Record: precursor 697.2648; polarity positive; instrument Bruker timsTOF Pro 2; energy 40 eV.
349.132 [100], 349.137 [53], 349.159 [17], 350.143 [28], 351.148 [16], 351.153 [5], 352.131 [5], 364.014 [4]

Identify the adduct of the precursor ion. [2M+H]+. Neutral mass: 348.1285. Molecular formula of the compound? C18H18F2N2O3.
